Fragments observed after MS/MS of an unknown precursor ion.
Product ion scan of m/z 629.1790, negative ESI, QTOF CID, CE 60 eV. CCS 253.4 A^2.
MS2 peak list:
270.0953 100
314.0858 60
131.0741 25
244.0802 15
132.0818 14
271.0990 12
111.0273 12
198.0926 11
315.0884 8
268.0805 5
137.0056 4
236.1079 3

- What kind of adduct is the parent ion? [2M-H]-
- Give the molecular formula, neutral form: C17H17NO3S
- Give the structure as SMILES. O=C(CCc1cccs1)Nc1ccc(C2CC2C(=O)O)cc1
